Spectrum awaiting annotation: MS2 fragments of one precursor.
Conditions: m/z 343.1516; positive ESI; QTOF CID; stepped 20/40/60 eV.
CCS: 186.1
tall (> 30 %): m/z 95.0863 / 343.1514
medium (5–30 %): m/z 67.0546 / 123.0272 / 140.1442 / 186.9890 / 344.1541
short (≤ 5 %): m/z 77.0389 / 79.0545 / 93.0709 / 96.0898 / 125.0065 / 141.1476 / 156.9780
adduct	[M+H]+
formula	C16H26N2O2S2
smiles	CSc1ccccc1S(=O)(=O)NC1CCC(CN(C)C)CC1
